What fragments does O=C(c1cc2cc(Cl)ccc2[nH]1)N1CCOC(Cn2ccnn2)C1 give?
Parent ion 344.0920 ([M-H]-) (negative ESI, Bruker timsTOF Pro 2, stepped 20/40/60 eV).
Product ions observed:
1) 68.0262 : 5
2) 149.0030 : 7
3) 150.0117 : 73
4) 194.0012 : 39
5) 219.0329 : 5
6) 233.0492 : 5
7) 261.0444 : 4
8) 344.0922 : 100
